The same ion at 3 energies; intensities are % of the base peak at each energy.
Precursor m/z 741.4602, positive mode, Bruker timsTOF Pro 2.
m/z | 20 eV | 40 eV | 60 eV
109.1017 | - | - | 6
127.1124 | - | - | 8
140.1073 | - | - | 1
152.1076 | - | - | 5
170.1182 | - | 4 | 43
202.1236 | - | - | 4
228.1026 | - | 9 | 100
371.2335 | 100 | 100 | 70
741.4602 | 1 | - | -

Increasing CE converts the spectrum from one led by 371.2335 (C22H31N2O3+) to one led by 228.1026 (C14H14NO2+).
adduct: [2M+H]+
formula: C22H30N2O3
smiles: CCCC1(CO)CCN(C(=O)c2c(C)n(C3CC3)c3ccc(OC)cc23)C1
